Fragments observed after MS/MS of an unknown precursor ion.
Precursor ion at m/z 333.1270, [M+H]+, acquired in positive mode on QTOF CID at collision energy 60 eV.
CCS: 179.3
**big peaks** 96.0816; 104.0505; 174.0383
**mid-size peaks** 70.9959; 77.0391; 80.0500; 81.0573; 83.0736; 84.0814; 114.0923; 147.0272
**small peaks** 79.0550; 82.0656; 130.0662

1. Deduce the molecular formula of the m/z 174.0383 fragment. C10H8NS+
2. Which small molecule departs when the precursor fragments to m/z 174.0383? C7H13NO3
3. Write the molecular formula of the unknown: C17H20N2O3S
4. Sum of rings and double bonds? 9
5. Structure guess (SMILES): O=C(Cc1csc(-c2ccccc2)n1)N1CCCC(O)(CO)C1
6. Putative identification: 1-[3-hydroxy-3-(hydroxymethyl)piperidin-1-yl]-2-(2-phenyl-1,3-thiazol-4-yl)ethan-1-one
